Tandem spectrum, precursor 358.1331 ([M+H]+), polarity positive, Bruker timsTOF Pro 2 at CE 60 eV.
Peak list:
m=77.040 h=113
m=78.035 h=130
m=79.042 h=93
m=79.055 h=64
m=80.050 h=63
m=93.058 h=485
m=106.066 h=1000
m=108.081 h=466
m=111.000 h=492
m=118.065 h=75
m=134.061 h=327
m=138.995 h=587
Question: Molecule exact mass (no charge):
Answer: 357.1244
Question: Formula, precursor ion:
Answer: C19H21ClN3O2+
Question: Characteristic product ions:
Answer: 77.040 = phenyl
Question: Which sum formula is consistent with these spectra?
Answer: C19H20ClN3O2
Question: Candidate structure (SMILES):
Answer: CCc1cnccc1C(=O)N1CCN(C(=O)c2cccc(Cl)c2)CC1
